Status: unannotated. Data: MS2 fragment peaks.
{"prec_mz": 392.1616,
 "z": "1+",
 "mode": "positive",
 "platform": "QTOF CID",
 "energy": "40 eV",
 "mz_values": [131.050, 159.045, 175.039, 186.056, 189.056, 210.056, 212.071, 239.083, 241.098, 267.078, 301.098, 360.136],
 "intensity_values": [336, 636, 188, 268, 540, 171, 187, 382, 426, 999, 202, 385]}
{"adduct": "[M+H]+", "neutral_mass": "391.1532", "formula": "C22H21N3O4", "smiles": "c1ccc2c(COC)c(C(=O)Nc3c(C)n(C)n(-c4ccccc4)c3=O)oc2c1", "name": "N-(1,5-dimethyl-3-oxo-2-phenyl-2,3-dihydro-1H-pyrazol-4-yl)-3-(methoxymethyl)-1-benzofuran-2-carboxamide"}
